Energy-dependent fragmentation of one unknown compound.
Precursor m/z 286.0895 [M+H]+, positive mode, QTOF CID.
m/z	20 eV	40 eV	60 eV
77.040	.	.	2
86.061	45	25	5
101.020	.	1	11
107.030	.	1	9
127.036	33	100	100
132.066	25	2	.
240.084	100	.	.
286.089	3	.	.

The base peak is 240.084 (C12H12F2NO2+) when the collision energy is low and 127.036 (C7H5F2+) when it is high.
Fragments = 240.084 C12H12F2NO2+; 132.066 C5H10NO3+; 127.036 C7H5F2+; 86.061 C4H8NO+
Formula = C13H13F2NO4
Smiles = O=C(Cc1c(F)cccc1F)NC1CCOC1C(=O)O
Name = rac-(2R,3S)-3-[2-(2,6-difluorophenyl)acetamido]oxolane-2-carboxylic acid
